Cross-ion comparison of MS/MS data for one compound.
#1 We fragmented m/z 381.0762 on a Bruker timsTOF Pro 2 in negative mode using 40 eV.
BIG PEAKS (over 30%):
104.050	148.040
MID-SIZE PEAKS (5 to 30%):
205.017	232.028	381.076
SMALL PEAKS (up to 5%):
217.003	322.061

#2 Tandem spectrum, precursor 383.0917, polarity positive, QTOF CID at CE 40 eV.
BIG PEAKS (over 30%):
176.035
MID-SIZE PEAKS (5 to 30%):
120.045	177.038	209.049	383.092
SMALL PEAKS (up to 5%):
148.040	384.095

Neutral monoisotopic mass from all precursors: 382.0835 from 381.0762 as [M-H]-; 382.0844 from 383.0917 as [M+H]+.
Give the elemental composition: C19H15ClN4O3. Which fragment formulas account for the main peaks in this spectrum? from the [M-H]- precursor, 232.028 C11H7ClN3O-, 205.017 C10H6ClN2O-, 148.040 C8H6NO2-, 104.050 C7H6N-. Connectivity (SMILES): Cc1cc(NC(=O)c2cccc3c2oc(=O)n3C)n(-c2ccc(Cl)cc2)n1.
